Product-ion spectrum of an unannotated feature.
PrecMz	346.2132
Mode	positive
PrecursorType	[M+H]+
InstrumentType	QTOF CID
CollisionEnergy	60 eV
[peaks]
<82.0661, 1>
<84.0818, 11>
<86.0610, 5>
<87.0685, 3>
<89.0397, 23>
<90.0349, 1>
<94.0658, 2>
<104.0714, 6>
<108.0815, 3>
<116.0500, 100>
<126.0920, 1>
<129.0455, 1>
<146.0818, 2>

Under [M+H]+, neutral M equals 346.2132 - 1.0073 = 345.2059 Da.
Accurate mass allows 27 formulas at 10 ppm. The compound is C19H27N3O3 (+2.0 ppm, 8 rings plus double bonds).
Major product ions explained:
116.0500 C8H6N+, loss of C11H22N2O3
104.0714 C4H10NO2+, loss of C15H18N2O
89.0397 C7H5+, loss of C12H23N3O3
87.0685 C4H9NO+, loss of C15H19N2O2
86.0610 C4H8NO+, loss of C15H20N2O2
84.0818 C5H10N+, loss of C14H18N2O3
The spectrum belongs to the C19H27N3O3 compound O(CC(=O)N(C)C)CC1CN(Cc2ccc(C#N)cc2)CC(C)(C)O1.
